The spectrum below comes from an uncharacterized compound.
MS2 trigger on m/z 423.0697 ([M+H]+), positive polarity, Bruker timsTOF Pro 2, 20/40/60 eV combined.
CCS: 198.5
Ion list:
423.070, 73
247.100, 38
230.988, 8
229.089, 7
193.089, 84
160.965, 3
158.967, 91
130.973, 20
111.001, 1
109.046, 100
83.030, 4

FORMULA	C18H16ClFN4O3S
SMILES	O=C(CCS(=O)(=O)c1ccccc1Cl)Nc1ncn(Cc2cccc(F)c2)n1
